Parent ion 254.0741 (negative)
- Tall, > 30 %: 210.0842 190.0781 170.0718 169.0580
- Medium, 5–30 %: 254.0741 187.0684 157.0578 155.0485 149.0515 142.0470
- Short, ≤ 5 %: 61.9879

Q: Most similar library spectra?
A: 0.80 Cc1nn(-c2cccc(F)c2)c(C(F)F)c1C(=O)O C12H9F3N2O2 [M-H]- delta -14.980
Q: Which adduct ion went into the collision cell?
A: [M-H]-
Q: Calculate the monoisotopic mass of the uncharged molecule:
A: 255.0819
Q: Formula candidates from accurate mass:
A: C6H12ClF2N7 (+1.2 ppm), C11H11F2N3O2 (-2.2 ppm), C12H15FNO2P (-4.2 ppm), C13H15ClFNO (-4.9 ppm); 10 CHNOPSFCl formulas within 5 ppm
Q: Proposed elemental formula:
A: C11H11F2N3O2
Q: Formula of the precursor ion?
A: C11H10F2N3O2-
Q: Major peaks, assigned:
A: 210.0842 C10H10F2N3-, 190.0781 C10H9FN3-, 170.0718 C10H8N3-, 155.0485 C9H5N3-
Q: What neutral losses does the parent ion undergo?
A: CO2 (carbon dioxide) to 210.0842
Q: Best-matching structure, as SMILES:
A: Cc1cc(C(F)F)c2c(C)nn(CC(=O)O)c2n1
Q: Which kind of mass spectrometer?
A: Orbitrap ID-X
Q: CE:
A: NCE 20
